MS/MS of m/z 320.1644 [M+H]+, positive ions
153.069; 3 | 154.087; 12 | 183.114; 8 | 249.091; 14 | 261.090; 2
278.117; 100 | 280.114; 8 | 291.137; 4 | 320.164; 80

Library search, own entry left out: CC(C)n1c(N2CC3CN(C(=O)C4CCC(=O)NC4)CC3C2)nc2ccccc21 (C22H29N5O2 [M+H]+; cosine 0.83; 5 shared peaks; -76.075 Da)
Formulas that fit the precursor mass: C21H21NO2 (-0.3 ppm), C13H25N3O4S (+1.7 ppm), C15H27Cl2N3 (-3.4 ppm), C16H21F4NO (+3.7 ppm), C11H24F3N3O2S (+9.4 ppm); 30 CHNOPSFCl formulas within 10 ppm
Candidate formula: C13H25N3O4S
Which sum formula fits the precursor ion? C13H26N3O4S+
Inferred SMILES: C1NC(=O)CCC1C(=O)NCCCN(C(C)C)S(C)(=O)=O
Identify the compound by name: 6-oxo-N-{3-[N-(propan-2-yl)methanesulfonamido]propyl}piperidine-3-carboxamide
Which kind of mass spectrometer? Bruker timsTOF Pro 2
Energy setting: 20 eV
CCS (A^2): 162.8
